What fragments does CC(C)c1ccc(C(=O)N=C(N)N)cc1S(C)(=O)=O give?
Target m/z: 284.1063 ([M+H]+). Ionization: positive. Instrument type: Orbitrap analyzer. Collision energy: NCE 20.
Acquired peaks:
Tall, over 30% | 225.058 [C11H13O3S+], 284.107 [C12H18N3O3S+]
Medium, 5 to 30% | 61.040, 242.085
Short, up to 5% | 164.082 [C8H10N3O+]
